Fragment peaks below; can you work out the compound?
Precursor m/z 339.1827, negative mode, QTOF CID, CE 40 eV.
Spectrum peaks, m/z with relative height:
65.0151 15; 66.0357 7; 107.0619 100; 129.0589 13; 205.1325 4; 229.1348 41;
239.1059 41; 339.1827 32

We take [M-H]-, so the intact neutral weighs 339.1827 + 1.0073 = 340.1900 Da.
35 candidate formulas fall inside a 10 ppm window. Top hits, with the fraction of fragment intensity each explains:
C19H24N4O2 +0.1 ppm, 100%
C12H24N10S -1.9 ppm, 81%
C14H25ClN8 +2.7 ppm, 81%
C12H21FN10O +4.7 ppm, 100%
C15H20N10 +8.0 ppm, 100%
The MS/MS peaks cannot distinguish C19H24N4O2 from C15H20N10. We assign C19H24N4O2 (+0.1 ppm error, RDBE 10).
So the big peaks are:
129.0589 C9H7N-, loss of C10H16N3O2
107.0619 C6H7N2-, loss of C13H16N2O2
66.0357 C4H4N-, loss of C15H19N3O2
65.0151 C3HN2-, loss of C16H22N2O2
Substructures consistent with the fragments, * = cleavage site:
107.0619 *c1cc(C2CC2)[nH]n1
65.0151 *c1cc(*)[nH]n1
The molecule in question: 5-cyclopropyl-N-{4-[2-(morpholin-4-yl)ethyl]phenyl}-1H-pyrazole-3-carboxamide (C19H24N4O2), SMILES O=C(Nc1ccc(CCN2CCOCC2)cc1)c1cc(C2CC2)[nH]n1.
